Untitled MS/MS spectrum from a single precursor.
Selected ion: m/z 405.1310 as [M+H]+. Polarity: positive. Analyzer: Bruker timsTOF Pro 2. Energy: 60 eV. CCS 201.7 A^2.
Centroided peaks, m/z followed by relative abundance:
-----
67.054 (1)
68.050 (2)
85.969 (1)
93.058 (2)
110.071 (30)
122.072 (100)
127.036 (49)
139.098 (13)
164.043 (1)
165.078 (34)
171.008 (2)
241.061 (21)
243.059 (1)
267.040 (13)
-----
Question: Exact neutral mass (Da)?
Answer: 404.1231
Question: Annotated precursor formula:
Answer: C18H19F2N6OS+
Question: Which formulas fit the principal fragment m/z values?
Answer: 165.078 C7H9N4O+; 122.072 C6H8N3+; 110.071 C5H8N3+
Question: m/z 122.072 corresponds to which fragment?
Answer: C6H8N3+
Question: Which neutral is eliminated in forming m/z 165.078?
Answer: C11H10F2N2S
Question: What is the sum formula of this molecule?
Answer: C18H18F2N6OS
Question: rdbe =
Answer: 12
Question: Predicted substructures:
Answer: urea; benzene ring; thiazole; aryl fluoride
Question: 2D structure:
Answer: Cc1nc(NC(=O)NCc2nnc3n2CCC3)sc1Cc1ccc(F)cc1F
